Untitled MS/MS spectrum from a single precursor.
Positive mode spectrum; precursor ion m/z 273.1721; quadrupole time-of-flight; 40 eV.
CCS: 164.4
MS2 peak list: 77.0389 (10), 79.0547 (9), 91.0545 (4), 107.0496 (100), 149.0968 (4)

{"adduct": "[M+H]+", "formula": "C15H20N4O", "rdbe": "8", "smiles": "CC(C)Oc1ccccc1CN1CC(n2ccnn2)C1"}
